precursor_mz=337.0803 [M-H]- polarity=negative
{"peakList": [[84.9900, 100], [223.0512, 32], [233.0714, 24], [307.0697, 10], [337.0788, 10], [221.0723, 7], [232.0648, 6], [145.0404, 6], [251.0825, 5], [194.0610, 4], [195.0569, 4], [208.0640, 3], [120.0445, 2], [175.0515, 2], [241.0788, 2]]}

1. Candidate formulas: C16H13F3N2O3 (-0.7 ppm), C11H14ClF3N6O (+1.8 ppm), C9H18F4N4OS2 (+5.2 ppm), C12H9F3N8O (+7.2 ppm), C10H16ClFN6O4 (-8.8 ppm); 100 CHNOPSFCl formulas within 10 ppm
2. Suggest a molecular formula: C16H13F3N2O3
3. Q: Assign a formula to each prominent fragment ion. 307.0697 C15H10F3N2O2-; 251.0825 C15H11N2O2-; 233.0714 C15H9N2O-; 223.0512 C13H7N2O2-; 221.0723 C14H9N2O-; 194.0610 C13H8NO-; 145.0404 C8H5N2O-; 84.9900 CF3O-
4. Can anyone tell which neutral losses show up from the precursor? CH2O (formaldehyde) to 307.0697
5. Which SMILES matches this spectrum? O=C(Nc1cnc2c(c1)COCC2)c1cccc(OC(F)(F)F)c1
6. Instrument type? Bruker timsTOF Pro 2
7. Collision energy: 40 eV
8. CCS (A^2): 188.9
